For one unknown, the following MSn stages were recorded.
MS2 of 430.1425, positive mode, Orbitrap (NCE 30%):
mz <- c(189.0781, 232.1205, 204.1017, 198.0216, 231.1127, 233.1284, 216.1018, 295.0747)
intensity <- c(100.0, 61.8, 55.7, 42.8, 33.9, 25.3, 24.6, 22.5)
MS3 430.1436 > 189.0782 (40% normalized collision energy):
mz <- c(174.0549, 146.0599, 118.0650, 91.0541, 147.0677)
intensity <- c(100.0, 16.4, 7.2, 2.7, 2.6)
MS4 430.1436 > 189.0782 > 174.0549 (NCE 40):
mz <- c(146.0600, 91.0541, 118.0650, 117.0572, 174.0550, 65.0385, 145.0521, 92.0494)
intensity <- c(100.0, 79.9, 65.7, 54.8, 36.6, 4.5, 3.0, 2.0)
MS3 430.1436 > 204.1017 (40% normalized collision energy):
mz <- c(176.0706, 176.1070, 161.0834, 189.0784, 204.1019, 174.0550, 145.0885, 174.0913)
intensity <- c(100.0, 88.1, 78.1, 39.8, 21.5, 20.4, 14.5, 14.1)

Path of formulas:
C21H24N3O5S+ -(C10H13N2O3S)-> C11H11NO2+ -(CH3)-> C10H8NO2+
C21H24N3O5S+ -(C9H10N2O3S)-> C12H14NO2+
So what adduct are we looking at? [M+H]+
Which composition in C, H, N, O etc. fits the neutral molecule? C21H23N3O5S
Structure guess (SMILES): O=C1N(C)c2ccc(OC)cc2C12CCN(S(=O)(=O)c1ccc(NC(C)=O)cc1)C2
Name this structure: N-[4-({5-METHOXY-1-METHYL-2-OXO-1,2-DIHYDROSPIRO[INDOLE-3,3'-PYRROLIDIN]-1'-YL}SULFONYL)PHENYL]ACETAMIDE
